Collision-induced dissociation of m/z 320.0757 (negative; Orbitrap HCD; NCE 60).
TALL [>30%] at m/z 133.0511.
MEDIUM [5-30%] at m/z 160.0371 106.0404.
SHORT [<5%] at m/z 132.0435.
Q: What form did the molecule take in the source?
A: [M-H]-
Q: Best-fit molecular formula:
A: C14H10F3N5O
Q: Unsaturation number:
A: 11
Q: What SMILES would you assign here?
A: c1(C(F)(F)F)cccc(NC(=O)Nc2cccn3ncnc23)c1
Q: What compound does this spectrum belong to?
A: 3-{[1,2,4]TRIAZOLO[1,5-A]PYRIDIN-8-YL}-1-[3-(TRIFLUOROMETHYL)PHENYL]UREA
